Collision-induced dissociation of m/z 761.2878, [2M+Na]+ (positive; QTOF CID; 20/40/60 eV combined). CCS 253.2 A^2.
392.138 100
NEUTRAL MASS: 369.1489
FORMULA: C20H20FN3O3
FRAGMENTS: 392.138 C20H20FN3NaO3+
RDBE: 12
